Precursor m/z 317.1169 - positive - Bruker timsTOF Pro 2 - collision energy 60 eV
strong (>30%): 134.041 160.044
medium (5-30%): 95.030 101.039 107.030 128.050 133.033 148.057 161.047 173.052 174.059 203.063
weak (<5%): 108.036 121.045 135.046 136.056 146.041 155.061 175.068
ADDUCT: [M+H]+
FORMULA: C14H13FN6O2
FRAGMENTS: 203.063 C11H8FN2O+, 174.059 C10H7FN2+, 173.052 C10H6FN2+, 160.044 C9H5FN2+, 95.030 C6H4F+
RDBE: 11
SMILES: O=C(Nc1n[nH]c(OC)n1)c1cc(C)n(-c2ccc(F)cc2)n1
